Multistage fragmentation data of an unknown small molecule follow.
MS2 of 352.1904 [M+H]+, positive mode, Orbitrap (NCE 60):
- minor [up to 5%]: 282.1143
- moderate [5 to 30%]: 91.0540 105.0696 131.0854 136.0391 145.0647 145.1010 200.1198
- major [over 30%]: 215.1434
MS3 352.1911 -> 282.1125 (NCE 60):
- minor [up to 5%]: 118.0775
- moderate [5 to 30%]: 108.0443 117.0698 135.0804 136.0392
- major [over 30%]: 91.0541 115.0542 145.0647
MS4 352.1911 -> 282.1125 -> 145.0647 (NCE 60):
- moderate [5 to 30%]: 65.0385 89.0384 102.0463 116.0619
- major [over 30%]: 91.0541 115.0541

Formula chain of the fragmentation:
C22H26NO3+ -(C5H10)-> C17H16NO3+ -(C7H7NO2)-> C10H9O+
FORMULA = C22H25NO3
NAME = 4-{[(5,5,8,8-Tetramethyl-5,6,7,8-tetrahydronaphthalen-2-yl)carbonyl]amino}benzoic acid
SMILES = c1cc(NC(=O)c2ccc3c(c2)C(C)(C)CCC3(C)C)ccc1C(=O)O
